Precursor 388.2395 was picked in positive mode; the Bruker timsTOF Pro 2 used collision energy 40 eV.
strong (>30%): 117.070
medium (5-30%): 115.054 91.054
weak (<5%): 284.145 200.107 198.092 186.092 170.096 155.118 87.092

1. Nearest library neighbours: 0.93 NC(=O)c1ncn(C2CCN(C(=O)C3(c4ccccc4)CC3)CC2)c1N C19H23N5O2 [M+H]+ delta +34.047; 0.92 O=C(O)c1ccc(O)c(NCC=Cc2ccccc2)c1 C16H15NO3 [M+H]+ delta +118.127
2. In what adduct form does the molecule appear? [M+H]+
3. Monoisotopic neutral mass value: 387.2311
4. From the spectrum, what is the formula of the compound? C25H29N3O
5. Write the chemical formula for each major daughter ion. 186.092 C12H12NO+, 117.070 C9H9+, 115.054 C9H7+, 91.054 C7H7+, 87.092 C4H11N2+
6. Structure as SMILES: O=C(CCCc1c[nH]c2ccccc12)N1CCN(CC=Cc2ccccc2)CC1
